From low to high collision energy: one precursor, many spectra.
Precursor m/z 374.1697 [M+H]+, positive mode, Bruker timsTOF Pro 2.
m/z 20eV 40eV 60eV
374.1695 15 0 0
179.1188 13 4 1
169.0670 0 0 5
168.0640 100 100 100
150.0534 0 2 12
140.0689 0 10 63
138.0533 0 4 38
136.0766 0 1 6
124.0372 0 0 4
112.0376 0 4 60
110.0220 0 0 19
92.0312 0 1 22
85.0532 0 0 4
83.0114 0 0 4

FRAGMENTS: 168.0640 C6H9F3NO+; 150.0534 C6H7F3N+; 140.0689 C5H9F3N+; 138.0533 C5H7F3N+; 112.0376 C3H5F3N+; 110.0220 C3H3F3N+; 92.0312 C3H4F2N+
FORMULA: C17H22F3N3O3
SMILES: O=C(C1COCCN1CC(F)(F)F)N1CCN(c2ccc(O)cc2)CC1
